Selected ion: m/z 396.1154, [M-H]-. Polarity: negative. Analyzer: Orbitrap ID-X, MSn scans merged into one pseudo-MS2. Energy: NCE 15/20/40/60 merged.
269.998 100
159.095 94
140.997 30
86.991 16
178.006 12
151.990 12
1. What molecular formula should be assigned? C18H24ClN3O3S
2. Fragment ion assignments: 151.990 C7H3ClNO-; 86.991 C3H3OS-
3. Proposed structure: COc1ccc(Cl)cc1NC(=O)CC1SC(=NC(C)C)N(C(C)C)C1=O
4. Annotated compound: N-(5-chloro-2-methoxyphenyl)-2-[3-isopropyl-2-(isopropylimino)-4-oxo-1,3-thiazolidin-5-yl]acetamide
